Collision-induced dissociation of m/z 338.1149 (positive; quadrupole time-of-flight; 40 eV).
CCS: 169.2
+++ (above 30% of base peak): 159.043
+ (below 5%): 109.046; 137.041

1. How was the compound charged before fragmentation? [M+NH4]+
2. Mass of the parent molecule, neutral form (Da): 320.0806
3. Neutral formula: C13H15F3N2O2S
4. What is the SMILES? CCN(CCC#N)S(=O)(=O)Cc1ccccc1C(F)(F)F
